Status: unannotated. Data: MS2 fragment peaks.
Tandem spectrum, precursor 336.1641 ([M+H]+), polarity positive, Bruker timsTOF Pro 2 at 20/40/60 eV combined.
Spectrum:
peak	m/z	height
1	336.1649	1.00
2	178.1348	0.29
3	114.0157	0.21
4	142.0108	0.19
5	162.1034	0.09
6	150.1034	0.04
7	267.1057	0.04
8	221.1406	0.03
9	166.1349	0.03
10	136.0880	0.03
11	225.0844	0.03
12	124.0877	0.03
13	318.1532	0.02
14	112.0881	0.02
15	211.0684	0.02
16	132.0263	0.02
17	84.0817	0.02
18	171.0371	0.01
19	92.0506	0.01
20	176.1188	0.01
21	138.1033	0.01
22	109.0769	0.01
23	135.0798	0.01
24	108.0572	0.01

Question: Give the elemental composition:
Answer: C16H19F2N5O
Question: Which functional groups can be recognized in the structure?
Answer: amide, pyridine, piperidine, aryl fluoride
Question: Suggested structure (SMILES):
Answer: CC(C)c1nc(C2CCCCN2C(=O)c2ncc(F)cc2F)n[nH]1
Question: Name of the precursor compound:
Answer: 3,5-difluoro-2-{2-[5-(propan-2-yl)-1H-1,2,4-triazol-3-yl]piperidine-1-carbonyl}pyridine
